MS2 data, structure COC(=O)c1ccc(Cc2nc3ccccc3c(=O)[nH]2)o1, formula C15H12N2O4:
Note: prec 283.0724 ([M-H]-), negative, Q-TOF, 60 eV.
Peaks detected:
{195.056|81% = C12H7N2O- / 194.049|35% / 193.042|6% / 183.057|17% / 182.049|23% / 169.041|100% / 167.063|3% / 166.054|45% / 165.046|27% / 158.049|17% = C9H6N2O- / 145.040|6% = C8H5N2O- / 141.047|3% = C9H5N2- / 116.038|11% = C7H4N2-}
